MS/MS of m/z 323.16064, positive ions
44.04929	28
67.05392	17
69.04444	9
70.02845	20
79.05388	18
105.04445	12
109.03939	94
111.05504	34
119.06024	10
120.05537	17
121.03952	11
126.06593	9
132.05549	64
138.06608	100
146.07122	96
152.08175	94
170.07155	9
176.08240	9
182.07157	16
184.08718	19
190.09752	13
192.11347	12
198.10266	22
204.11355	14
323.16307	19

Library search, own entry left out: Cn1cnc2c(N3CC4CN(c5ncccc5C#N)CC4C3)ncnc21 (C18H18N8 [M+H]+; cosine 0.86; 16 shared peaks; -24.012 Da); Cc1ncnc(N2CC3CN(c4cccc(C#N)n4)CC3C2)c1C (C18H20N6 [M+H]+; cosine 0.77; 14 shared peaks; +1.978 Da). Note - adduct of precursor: [M+H]+. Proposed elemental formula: C17H18N6O. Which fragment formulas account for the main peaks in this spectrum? 198.10266 C12H12N3+, 152.08175 C7H10N3O+, 146.07122 C8H8N3+, 138.06608 C6H8N3O+, 132.05549 C7H6N3+, 111.05504 C5H7N2O+, 109.03939 C5H5N2O+, 44.04929 C2H6N+. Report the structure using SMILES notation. COc1ccnc(N2CC3CN(c4ccc(C#N)cn4)CC3C2)n1. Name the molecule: 6-[5-(4-methoxypyrimidin-2-yl)-octahydropyrrolo[3,4-c]pyrrol-2-yl]pyridine-3-carbonitrile. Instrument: Orbitrap ID-X. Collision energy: NCE 60.
